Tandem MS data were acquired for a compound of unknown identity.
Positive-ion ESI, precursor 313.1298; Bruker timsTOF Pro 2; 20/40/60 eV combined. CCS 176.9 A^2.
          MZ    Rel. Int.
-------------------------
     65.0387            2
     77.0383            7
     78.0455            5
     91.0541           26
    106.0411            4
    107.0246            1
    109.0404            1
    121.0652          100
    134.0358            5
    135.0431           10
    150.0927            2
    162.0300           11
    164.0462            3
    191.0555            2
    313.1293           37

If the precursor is [M+H]+, then M = 313.1298 - 1.0073 = 312.1225 Da.
Taking C16H16N4O3 from the 41 candidates at 10 ppm (+0.9 ppm error, RDBE 11).
Fragment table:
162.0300 C7H4N3O2+, loss of C9H13NO
134.0358 C6H4N3O+, loss of C10H13NO2
121.0652 C8H9O+, loss of C8H8N4O2
106.0411 C5H4N3+, loss of C11H13NO3
91.0541 C7H7+, loss of C9H10N4O3; benzyl/tropylium
78.0455 C6H6+, loss of C10H11N4O3
77.0383 C6H5+, loss of C10H12N4O3; phenyl
Which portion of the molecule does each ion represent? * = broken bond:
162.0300 *C(=O)c1cnc2[nH]c(=O)[nH]c2c1
134.0358 *c1cnc2[nH]c(=O)[nH]c2c1
121.0652 *Cc1cccc(OC)c1
91.0541 *Cc1cccc(*)c1
Spectrum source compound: c1(CN(C)C(=O)c2cnc3[nH]c(=O)[nH]c3c2)cccc(OC)c1, C16H16N4O3.
